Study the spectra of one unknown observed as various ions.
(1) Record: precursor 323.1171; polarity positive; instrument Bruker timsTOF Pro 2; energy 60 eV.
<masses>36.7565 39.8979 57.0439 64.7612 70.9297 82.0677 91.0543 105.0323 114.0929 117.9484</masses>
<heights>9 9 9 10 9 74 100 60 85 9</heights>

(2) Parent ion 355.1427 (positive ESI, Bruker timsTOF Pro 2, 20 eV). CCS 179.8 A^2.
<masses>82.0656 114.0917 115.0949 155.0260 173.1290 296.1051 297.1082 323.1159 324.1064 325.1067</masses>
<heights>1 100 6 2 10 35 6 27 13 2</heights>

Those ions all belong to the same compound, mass 354.1360 from 323.1171 as [M+H-CH3OH]+; 354.1354 from 355.1427 as [M+H]+.
1. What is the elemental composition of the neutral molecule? C17H23ClN2O4
2. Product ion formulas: from the [M+H]+ precursor, 323.1159 C16H20ClN2O3+; 296.1051 C15H19ClNO3+; 173.1290 C8H17N2O2+; 114.0917 C6H12NO+
3. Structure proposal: CNC(=O)C1(COC)CCCN1C(=O)Cc1cccc(OC)c1Cl
4. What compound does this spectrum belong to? 1-[2-(2-chloro-3-methoxyphenyl)acetyl]-2-(methoxymethyl)-N-methylpyrrolidine-2-carboxamide
